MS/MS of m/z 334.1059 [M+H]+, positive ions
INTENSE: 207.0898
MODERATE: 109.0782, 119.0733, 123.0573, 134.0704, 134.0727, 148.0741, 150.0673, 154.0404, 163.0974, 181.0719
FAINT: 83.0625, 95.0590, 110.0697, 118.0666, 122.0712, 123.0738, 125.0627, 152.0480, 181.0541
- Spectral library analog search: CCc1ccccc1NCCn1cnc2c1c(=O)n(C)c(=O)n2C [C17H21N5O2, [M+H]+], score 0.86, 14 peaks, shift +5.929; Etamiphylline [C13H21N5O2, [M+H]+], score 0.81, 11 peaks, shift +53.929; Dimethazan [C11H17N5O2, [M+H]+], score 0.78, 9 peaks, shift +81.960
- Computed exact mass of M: 333.0993
- Possible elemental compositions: C14H24NO2PS2 (0.0 ppm), C11H14F3N7S (+0.8 ppm), C15H16ClN5O2 (-1.9 ppm); 72 CHNOPSFCl formulas within 10 ppm
- State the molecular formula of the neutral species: C15H16ClN5O2
- Which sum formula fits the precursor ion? C15H17ClN5O2+
- Major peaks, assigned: 119.0733 C8H9N+; 118.0666 C8H8N+
- Identify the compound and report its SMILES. Cn1c(=O)c2c(ncn2CCNc2ccc(Cl)cc2)n(C)c1=O
- Instrument: Bruker timsTOF Pro 2
- CE: 40 eV
- CCS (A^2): 177.4
